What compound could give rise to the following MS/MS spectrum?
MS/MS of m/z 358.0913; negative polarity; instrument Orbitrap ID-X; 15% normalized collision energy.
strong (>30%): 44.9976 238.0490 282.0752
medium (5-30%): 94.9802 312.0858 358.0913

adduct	[M+HCOO]-
neutral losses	CH2O2 (formic acid from the adduct) to 312.0858
formula	C12H16ClN5O3
smiles	OCC(O)Cn1cnc(Cl)c2nc(N3CCOCC3)nc1-2
